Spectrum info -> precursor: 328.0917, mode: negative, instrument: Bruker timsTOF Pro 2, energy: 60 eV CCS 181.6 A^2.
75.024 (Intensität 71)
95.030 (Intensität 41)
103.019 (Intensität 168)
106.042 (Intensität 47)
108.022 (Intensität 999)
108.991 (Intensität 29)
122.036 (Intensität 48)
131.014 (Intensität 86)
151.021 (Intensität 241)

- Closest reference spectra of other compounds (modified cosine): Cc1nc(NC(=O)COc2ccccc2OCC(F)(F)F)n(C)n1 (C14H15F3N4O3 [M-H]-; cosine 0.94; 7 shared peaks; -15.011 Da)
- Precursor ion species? [M-H]-
- Which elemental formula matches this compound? C14H14F3N3O3
- Ion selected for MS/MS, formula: C14H13F3N3O3-
- SMILES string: Cc1cc(NC(=O)COc2ccccc2OCC(F)(F)F)[nH]n1
